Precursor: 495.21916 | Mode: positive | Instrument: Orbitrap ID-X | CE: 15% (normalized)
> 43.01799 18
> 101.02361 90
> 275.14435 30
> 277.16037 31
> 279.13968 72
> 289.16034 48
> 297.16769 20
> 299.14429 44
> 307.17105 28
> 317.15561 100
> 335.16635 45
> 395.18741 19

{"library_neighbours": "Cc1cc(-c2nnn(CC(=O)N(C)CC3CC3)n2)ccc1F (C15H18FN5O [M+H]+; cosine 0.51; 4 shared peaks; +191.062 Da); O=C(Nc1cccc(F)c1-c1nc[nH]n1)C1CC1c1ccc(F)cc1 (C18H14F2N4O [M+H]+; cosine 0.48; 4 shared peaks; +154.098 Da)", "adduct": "[M+H]+", "neutral_mass": "494.2116", "formula": "C26H32F2O7", "fragments": "335.16635 C16H25F2O5+, 317.15561 C16H23F2O4+, 299.14429 C19H20FO2+, 289.16034 C18H22FO2+, 277.16037 C17H22FO2+, 275.14435 C17H20FO2+, 101.02361 C4H5O3+, 43.01799 C2H3O+", "class": "Pregnane steroids", "smiles": "CC12C=CC(=O)C=C1C(F)CC1C3CC(C)C(OC(C)=O)(C(=O)COC(C)=O)C3(C)CC(O)C12F", "name": "Diflorasone diacetate"}
